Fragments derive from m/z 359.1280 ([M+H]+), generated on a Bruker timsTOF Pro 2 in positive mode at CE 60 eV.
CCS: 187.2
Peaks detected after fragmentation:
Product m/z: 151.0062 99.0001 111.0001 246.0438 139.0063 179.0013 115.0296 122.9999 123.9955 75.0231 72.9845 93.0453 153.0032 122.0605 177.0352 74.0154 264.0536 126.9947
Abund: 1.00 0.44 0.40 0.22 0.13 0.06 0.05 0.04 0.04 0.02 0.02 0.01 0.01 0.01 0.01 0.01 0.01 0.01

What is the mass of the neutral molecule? 358.1197. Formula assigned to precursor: C18H20ClN4O2+. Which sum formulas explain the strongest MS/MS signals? 246.0438 C12H9ClN3O+, 111.0001 C6H4Cl+. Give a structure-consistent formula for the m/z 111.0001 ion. C6H4Cl+. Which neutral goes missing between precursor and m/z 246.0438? C6H11NO. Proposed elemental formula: C18H19ClN4O2. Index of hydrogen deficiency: 11. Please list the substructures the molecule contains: amide; alcohol; benzene ring; pyrrolidine; aryl chloride. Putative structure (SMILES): O=C(c1nc(C2CC2)n(-c2ccccc2Cl)n1)N1CC(O)C2(CC2)C1.
